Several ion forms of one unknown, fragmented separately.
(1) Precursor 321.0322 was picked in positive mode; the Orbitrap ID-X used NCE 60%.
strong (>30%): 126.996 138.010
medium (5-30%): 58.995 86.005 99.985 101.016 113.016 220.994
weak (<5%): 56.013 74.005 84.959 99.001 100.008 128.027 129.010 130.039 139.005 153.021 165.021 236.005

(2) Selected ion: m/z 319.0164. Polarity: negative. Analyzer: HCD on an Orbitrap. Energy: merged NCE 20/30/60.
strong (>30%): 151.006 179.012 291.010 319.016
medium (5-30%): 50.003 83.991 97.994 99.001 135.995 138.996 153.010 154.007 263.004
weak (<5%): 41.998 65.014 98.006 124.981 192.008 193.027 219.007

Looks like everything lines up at 320.0249 from 321.0322 as [M+H]+; 320.0237 from 319.0164 as [M-H]- neutral.
Q: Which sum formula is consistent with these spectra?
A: C12H9ClN6OS
Q: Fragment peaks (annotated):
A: from the [M+H]+ precursor, 126.996 C4H3N2OS+; 113.016 C4H5N2S+; 101.016 C3H5N2S+; 100.008 C3H4N2S+; 86.005 C3H4NS+
Q: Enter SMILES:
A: O=C(Cn1nnnc1-c1ccc(Cl)cc1)Nc1nccs1
Q: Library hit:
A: 2-[5-(4-chlorophenyl)-1H-tetraazol-1-yl]-N-(1,3-thiazol-2-yl)acetamide
